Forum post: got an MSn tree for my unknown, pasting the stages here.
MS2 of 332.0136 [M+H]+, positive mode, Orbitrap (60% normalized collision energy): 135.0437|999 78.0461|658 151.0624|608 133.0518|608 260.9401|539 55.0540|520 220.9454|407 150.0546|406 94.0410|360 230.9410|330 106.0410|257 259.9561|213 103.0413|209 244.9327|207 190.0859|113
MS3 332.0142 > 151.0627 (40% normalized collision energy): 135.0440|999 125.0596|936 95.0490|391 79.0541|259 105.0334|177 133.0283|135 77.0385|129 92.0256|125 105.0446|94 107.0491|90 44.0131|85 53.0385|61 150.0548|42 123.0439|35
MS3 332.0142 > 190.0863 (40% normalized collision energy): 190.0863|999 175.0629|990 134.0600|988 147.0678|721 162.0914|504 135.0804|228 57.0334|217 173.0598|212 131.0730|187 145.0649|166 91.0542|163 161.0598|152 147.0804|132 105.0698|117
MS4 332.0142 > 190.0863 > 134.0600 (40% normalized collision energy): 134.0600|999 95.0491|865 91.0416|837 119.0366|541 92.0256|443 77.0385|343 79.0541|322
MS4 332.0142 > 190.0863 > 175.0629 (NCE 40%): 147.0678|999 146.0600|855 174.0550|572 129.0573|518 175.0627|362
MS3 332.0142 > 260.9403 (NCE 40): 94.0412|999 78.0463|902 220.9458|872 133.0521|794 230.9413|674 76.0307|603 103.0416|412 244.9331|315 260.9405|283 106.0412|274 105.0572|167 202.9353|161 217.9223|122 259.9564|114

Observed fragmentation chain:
C12H15INO2+ -(C4H6I)-> C8H9NO2+
C12H15INO2+ -(CH3I)-> C11H12NO2+ -(C3H4O)-> C8H8NO+
C12H15INO2+ -(CH3I)-> C11H12NO2+ -(CH3)-> C10H9NO2+
C12H15INO2+ -(C4H9N)-> C8H6IO2+
Proposed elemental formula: C12H14INO2. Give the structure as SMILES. COc1cccc(C2=NC(C)(C)CO2)c1I.
